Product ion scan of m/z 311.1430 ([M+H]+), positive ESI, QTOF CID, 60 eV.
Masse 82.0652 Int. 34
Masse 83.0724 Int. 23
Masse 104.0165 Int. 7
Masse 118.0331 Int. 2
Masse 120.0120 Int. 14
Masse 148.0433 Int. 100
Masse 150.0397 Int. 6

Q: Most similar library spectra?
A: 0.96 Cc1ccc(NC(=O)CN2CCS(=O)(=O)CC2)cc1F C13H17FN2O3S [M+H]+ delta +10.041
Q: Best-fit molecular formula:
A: C15H22N2O3S
Q: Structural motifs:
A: amide, sulfone, tertiary amine, benzene ring
Q: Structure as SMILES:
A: CCN(C(=O)CN1CCS(=O)(=O)CC1)c1cccc(C)c1
